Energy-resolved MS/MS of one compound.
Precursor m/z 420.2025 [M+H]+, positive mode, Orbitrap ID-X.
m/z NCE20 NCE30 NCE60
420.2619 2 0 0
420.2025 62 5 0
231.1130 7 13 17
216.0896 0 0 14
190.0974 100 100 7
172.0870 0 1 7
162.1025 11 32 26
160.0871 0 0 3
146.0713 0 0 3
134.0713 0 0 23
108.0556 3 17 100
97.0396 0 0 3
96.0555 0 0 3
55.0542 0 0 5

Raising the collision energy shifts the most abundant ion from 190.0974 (C10H12N3O+) to 108.0556 (C5H6N3+).
Question: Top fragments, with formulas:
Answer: 231.1130 C13H15N2O2+, 216.0896 C12H12N2O2+, 190.0974 C10H12N3O+, 162.1025 C9H12N3+, 134.0713 C7H8N3+, 108.0556 C5H6N3+
Question: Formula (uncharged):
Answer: C23H25N5O3
Question: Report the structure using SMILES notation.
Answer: COc1cc(OC)cc(-c2cccc(NC(=O)C3CCN(c4cnccn4)CC3)n2)c1
